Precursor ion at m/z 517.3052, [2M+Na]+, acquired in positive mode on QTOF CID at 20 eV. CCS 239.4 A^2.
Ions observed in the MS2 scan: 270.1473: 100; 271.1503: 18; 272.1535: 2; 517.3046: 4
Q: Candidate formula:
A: C15H21NO2
Q: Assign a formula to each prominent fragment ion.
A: 270.1473 C15H21NNaO2+
